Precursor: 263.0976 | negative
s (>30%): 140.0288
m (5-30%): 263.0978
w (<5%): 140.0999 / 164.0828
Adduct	[M-H]-
Formula	C12H16N4OS
Smiles	C=C1CC(CNC(=O)Nc2nc(C3CC3)ns2)C1
Name	1-(3-cyclopropyl-1,2,4-thiadiazol-5-yl)-3-[(3-methylidenecyclobutyl)methyl]urea
Instrument	Bruker timsTOF Pro 2
Collision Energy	20 eV
Ccs	168.9
